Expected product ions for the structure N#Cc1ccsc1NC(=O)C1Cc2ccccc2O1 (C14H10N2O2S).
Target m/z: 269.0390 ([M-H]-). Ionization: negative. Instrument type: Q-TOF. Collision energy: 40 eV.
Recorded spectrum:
strong (>30%): 119.0509 [C8H7O-] 95.9909 [C4H2NS-]
medium (5-30%): 123.0022 [C5H3N2S-] 117.0352 [C8H5O-] 121.9947 [C5H2N2S-] 89.0139
weak (<5%): 223.0305
Collision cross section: 162.2
